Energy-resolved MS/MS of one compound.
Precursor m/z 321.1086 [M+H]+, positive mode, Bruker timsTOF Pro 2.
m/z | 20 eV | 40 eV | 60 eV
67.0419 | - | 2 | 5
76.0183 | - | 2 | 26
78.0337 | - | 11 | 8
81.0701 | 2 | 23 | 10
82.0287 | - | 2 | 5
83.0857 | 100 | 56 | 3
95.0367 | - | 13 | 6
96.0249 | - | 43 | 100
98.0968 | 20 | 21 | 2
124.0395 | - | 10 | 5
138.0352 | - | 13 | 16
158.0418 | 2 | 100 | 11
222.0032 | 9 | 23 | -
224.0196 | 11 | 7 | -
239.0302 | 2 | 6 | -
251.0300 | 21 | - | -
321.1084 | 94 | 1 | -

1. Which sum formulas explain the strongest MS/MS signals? 251.0300 C8H9F2N2O3S+; 224.0196 C7H8F2NO3S+; 222.0032 C7H6F2NO3S+; 158.0418 C7H6F2NO+; 138.0352 C7H5FNO+; 98.0968 C6H12N+; 95.0367 C5H5NO+; 83.0857 C6H11+
2. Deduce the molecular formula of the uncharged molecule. C13H18F2N2O3S
3. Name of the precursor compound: 2-(2,2-difluoroethoxy)-3-[(2,2-dimethylpyrrolidin-1-yl)sulfonyl]pyridine
4. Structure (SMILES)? c1(OCC(F)F)ncccc1S(=O)(=O)N1CCCC1(C)C
